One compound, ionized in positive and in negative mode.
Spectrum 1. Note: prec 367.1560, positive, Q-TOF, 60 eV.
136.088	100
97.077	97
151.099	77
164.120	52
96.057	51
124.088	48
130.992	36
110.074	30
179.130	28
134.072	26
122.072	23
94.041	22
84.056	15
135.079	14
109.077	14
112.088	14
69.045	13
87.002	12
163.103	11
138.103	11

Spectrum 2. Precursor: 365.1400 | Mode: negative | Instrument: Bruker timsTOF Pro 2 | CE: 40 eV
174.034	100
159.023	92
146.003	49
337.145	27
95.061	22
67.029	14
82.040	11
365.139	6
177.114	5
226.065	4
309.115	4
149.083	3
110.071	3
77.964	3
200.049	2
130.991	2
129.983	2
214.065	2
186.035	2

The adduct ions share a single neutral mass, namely 366.1487 from 367.1560 as [M+H]+, 366.1473 from 365.1400 as [M-H]-.
Empirical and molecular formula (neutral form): C15H22N6O3S. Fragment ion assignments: from the [M+H]+ precursor, 164.120 C9H14N3+, 151.099 C7H11N4+, 136.088 C7H10N3+, 97.077 C5H9N2+, 96.057 C4H6N3+. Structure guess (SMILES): CCn1cncc1S(=O)(=O)NC1CCCN(c2ccnn2CC)C1=O. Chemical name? 1-ethyl-N-[1-(1-ethyl-1H-pyrazol-5-yl)-2-oxopiperidin-3-yl]-1H-imidazole-5-sulfonamide.
